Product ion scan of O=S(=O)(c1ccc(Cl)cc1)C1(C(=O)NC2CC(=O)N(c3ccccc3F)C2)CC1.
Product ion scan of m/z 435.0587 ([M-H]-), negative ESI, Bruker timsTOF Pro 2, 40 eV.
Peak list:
large (>30%):
174.963 [C6H4ClO2S-]
medium (5-30%):
111.001 [C6H4Cl-]; 126.011; 194.038; 241.054; 261.061
small (<5%):
244.079 [C14H11FNO2-]
